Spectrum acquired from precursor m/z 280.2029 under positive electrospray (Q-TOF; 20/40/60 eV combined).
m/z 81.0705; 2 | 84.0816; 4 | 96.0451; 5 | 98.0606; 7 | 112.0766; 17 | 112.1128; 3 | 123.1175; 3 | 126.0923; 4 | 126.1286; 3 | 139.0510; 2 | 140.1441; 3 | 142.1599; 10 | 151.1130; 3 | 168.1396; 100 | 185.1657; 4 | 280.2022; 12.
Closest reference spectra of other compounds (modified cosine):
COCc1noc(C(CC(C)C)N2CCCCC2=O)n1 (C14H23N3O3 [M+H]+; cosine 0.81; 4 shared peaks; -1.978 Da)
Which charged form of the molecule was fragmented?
[M+H]+
Write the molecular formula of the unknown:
C15H25N3O2
Interpreted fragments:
168.1396 C10H18NO+, 142.1599 C9H20N+, 112.0766 C6H10NO+
Resolved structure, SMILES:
Cc1ocnc1CNC(=O)N1CCCCC1CC(C)C
